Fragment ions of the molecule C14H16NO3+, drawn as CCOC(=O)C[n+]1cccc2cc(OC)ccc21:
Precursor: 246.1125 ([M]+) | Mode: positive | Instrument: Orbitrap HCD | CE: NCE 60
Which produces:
strong (>30%): 98.096
medium (5-30%): 55.054 70.065 159.068 173.084 175.063 218.082
weak (<5%): 172.076
